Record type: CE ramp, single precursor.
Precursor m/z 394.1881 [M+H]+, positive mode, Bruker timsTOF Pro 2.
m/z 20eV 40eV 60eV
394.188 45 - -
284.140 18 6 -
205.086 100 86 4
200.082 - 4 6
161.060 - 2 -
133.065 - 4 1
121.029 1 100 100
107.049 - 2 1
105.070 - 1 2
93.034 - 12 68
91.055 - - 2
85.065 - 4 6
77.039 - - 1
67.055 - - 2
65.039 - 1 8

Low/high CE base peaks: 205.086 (C12H13O3+) / 121.029 (C7H5O2+).
1. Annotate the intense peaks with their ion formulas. 284.140 C16H18N3O2+; 205.086 C12H13O3+; 121.029 C7H5O2+; 93.034 C6H5O+
2. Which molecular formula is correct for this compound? C21H23N5O3
3. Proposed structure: Cc1ccc(-n2nc(C)cc2NC(=O)c2cccc(OCC3CCCO3)c2)nn1
